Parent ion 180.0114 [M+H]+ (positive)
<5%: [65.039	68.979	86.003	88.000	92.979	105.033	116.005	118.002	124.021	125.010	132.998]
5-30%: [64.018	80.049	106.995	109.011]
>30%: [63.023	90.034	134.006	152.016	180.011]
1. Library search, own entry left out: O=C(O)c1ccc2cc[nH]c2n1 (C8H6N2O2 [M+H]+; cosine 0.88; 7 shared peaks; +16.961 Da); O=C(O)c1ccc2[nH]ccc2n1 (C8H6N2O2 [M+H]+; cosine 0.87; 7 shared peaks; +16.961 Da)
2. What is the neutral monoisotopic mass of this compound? 179.0041
3. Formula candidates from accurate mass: C8H5NO2S (+0.1 ppm)
4. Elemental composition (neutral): C8H5NO2S
5. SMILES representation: O=C(O)c1nc2ccccc2s1
6. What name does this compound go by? Benzothiazole-2-carboxylic acid
7. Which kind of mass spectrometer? Orbitrap ID-X, MSn scans merged into one pseudo-MS2
8. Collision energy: NCE 20/40/45/60 merged
